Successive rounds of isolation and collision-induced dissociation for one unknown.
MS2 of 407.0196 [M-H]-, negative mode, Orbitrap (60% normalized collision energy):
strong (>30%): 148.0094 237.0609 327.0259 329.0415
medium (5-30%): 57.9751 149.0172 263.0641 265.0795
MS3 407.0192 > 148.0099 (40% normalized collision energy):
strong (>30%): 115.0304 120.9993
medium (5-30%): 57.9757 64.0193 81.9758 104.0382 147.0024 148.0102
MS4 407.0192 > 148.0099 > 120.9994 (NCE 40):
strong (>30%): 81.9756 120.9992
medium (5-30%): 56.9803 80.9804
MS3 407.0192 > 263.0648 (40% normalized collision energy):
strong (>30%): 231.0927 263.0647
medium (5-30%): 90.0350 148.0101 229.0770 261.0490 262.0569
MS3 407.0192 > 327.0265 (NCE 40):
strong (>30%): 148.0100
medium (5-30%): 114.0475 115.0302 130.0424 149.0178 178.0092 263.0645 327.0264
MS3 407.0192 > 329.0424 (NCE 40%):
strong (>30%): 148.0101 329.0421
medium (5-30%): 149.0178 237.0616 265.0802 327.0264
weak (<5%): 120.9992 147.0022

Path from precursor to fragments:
C17H15N2O4S3- -(C10H11O4S2)-> C7H4N2S- -(CHN)-> C6H3NS-
C17H15N2O4S3- -(CH4O2S)-> C16H11N2O2S2-
C17H15N2O4S3- -(CH2O2S)-> C16H13N2O2S2-
{"formula": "C17H16N2O4S3", "smiles": "CS(=O)(=O)c1nc2ccc(NS(=O)(=O)c3ccc4c(c3)CCC4)cc2s1"}
